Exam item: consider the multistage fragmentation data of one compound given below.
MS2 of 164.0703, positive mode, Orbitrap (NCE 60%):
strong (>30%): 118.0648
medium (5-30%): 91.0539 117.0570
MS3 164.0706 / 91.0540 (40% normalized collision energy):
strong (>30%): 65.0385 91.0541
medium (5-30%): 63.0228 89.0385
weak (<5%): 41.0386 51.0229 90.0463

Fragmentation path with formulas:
C9H10NO2+, minus C2H3NO2 gives C7H7+
1. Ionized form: [M+H]+
2. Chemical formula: C9H9NO2
3. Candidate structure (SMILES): O=C(O)C1Cc2ccncc2C1
